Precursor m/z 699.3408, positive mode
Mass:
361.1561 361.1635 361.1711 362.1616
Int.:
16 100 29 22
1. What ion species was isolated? [2M+Na]+
2. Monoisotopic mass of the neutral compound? 338.1743
3. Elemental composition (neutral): C19H22N4O2
4. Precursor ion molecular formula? C38H44N8NaO4+
5. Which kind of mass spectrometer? Bruker timsTOF Pro 2
6. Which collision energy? 40 eV
7. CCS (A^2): 260.6
